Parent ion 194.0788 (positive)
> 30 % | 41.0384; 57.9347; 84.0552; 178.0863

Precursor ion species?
[M+Na]+
Which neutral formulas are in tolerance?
C8H13NO3 (+0.2 ppm)
Best-fit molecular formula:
C8H13NO3
Give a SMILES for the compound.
CC(=O)N1CCCC(C(=O)O)C1
Instrument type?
Orbitrap ID-X
Collision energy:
NCE 60
